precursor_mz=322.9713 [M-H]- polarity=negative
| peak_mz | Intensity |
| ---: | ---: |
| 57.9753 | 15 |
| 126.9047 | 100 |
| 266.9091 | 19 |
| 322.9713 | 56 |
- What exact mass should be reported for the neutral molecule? 323.9793
- what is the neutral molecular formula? C9H13IN2OS
- Assigned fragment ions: 266.9091 C5H4IN2OS-; 126.9047 I-
- Losses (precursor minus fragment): C4H8 (butene) to 266.9091
- Diagnostic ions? 126.9047 = iodide
- Give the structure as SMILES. CCCCSc1nc(=O)c(I)c(C)[nH]1
- Which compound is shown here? 2-(butylsulfanyl)-5-iodo-6-methyl-4-pyrimidinol
- Instrument: Orbitrap ID-X
- Which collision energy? stepped or merged NCE 20/30/45/60
